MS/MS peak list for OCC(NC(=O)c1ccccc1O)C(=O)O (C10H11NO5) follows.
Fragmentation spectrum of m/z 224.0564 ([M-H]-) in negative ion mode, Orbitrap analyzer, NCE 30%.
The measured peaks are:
mz: 93.034 104.035 135.045 136.040 137.024 150.056 162.056 176.035 180.066 194.045 224.055
Relative intensity: 22.2 2.0 2.3 4.5 13.2 52.4 100.0 2.9 7.5 14.8 2.1
annotation: [C6H5O-] [C3H6NO3-] [C8H7O2-] [C7H6NO2-] - [C8H8NO2-] [C9H8NO2-] [C9H6NO3-] [C9H10NO3-] [C9H8NO4-] [C10H10NO5-]
